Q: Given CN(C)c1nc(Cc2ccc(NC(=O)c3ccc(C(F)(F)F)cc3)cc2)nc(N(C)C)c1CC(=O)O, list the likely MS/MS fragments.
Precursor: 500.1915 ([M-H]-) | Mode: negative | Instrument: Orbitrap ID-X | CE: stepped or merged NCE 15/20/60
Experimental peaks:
145.0266 -> 51; 189.0163 -> 3; 224.0822 -> 3; 413.1583 -> 3
456.2000 -> 100
